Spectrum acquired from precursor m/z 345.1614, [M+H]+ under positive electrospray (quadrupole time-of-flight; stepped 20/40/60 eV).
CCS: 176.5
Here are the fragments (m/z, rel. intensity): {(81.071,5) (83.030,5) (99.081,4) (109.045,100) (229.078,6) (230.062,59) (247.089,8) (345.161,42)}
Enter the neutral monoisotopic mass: 344.1536. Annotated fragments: 247.089 C13H12FN2O2+, 230.062 C13H9FNO2+, 229.078 C13H10FN2O+, 109.045 C7H6F+, 81.071 C6H9+. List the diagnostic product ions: 109.045 = fluorobenzyl. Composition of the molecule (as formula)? C19H21FN2O3. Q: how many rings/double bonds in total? 10. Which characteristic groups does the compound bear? amide, benzene ring, pyridine, aryl fluoride. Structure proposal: O=C(NC1CCCOCC1)c1cccnc1OCc1ccccc1F. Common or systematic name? 2-[(2-fluorophenyl)methoxy]-N-(oxepan-4-yl)pyridine-3-carboxamide.
